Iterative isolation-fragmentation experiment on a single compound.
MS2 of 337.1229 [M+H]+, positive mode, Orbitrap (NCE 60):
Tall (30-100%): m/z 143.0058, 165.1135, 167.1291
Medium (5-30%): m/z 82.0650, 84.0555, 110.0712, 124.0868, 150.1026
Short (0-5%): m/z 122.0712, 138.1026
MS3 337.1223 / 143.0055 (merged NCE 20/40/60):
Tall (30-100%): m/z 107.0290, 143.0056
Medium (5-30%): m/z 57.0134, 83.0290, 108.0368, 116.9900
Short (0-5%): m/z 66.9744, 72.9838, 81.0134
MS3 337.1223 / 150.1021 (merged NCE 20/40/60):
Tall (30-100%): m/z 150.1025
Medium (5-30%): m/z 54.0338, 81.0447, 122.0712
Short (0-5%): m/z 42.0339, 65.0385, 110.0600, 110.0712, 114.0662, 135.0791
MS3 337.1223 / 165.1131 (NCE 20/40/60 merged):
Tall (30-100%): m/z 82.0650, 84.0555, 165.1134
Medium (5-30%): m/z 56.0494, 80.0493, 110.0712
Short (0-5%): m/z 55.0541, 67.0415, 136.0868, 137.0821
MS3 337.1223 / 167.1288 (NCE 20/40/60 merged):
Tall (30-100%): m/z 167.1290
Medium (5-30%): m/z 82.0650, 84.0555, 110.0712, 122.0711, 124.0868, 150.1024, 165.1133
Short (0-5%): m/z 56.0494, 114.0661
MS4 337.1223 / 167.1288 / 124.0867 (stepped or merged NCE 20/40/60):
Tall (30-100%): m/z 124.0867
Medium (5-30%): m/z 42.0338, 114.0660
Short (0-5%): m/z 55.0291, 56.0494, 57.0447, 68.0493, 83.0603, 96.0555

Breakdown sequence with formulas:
C16H19ClFN4O+, minus C9H14N4O gives C7H5ClF+
C16H19ClFN4O+, minus C8H7ClFNO gives C8H12N3+
C16H19ClFN4O+, minus C8H6ClFO gives C8H13N4+
C16H19ClFN4O+, minus C8H4ClFO gives C8H15N4+, minus C2H5N gives C6H10N3+
Formula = C16H18ClFN4O
Smiles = c1(F)cccc(Cl)c1CC(=O)N1CCC(c2n[nH]c(C)n2)CC1
Name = 2-(2-CHLORO-6-FLUOROPHENYL)-1-[4-(5-METHYL-4H-1,2,4-TRIAZOL-3-YL)PIPERIDIN-1-YL]ETHAN-1-ONE
